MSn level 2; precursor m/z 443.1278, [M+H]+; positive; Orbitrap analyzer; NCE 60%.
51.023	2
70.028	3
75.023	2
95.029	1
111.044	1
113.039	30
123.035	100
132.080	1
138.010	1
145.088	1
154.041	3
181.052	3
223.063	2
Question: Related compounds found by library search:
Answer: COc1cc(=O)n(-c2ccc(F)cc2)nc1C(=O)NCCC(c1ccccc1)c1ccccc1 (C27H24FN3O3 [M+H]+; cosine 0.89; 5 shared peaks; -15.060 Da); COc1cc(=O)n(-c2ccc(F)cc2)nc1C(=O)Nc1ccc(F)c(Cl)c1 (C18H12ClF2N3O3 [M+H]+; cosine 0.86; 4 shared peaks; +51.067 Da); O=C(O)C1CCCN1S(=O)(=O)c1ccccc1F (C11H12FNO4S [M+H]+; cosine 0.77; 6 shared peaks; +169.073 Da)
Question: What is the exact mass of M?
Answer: 442.1208
Question: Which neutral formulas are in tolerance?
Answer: C22H19F5O4 (+0.4 ppm), C22H20ClFN4O3 (-0.6 ppm), C16H20F5N4O3P (+2.7 ppm), C14H27Cl2F3N4O2S (+4.8 ppm); 154 CHNOPSFCl formulas within 5 ppm
Question: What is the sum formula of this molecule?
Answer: C22H20ClFN4O3
Question: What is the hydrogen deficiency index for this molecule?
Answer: 14
Question: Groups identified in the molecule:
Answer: amide; methoxy; aniline nitrogen; benzene ring; piperazine; aryl fluoride; aryl chloride
Question: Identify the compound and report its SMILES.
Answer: COc1cc(=O)n(-c2ccc(F)cc2)nc1C(=O)N1CCN(c2cccc(Cl)c2)CC1
